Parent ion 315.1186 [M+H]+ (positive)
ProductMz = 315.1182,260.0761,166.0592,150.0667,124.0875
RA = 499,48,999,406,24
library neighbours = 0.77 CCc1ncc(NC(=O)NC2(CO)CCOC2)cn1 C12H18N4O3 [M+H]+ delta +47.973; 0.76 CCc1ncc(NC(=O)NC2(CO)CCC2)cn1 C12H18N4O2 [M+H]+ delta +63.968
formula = C12H13F3N6O
fragments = 166.0592 C5H7F3N3+; 150.0667 C7H8N3O+
smiles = FC(F)(F)Cn1ccc(NC(=O)Nc2cnc(CC)nc2)n1
instrument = Bruker timsTOF Pro 2
collision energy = 20 eV
ccs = 169.5
